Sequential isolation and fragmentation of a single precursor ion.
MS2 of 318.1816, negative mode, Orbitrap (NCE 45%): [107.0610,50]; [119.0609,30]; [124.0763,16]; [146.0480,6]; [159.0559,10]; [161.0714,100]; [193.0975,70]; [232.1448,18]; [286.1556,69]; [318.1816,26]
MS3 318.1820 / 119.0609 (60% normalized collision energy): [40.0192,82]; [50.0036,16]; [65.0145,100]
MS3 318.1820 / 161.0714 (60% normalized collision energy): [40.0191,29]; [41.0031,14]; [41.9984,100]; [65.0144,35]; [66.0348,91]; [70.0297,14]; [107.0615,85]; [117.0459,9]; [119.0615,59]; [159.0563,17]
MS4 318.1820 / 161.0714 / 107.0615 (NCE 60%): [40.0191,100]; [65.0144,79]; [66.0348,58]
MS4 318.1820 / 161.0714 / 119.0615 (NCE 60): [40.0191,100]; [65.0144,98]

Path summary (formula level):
C17H24N3O3-, minus C10H17NO3 gives C7H7N2-
C17H24N3O3-, minus C8H15NO2 gives C9H9N2O-, minus C3H2O gives C6H7N2-
C17H24N3O3-, minus C8H15NO2 gives C9H9N2O-, minus C2H2O gives C7H7N2-
adduct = [M-H]-
formula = C17H25N3O3
smiles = COC(C)C(=O)Nc1cccc(NC(=O)CCC2CCNC2)c1
